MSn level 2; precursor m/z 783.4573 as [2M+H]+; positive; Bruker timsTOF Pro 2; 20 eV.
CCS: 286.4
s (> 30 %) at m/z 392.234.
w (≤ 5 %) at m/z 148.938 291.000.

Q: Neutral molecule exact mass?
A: 391.2260
Q: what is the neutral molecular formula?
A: C24H29N3O2
Q: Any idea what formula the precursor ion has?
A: C48H59N6O4+
Q: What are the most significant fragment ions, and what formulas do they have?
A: 392.234 C24H30N3O2+
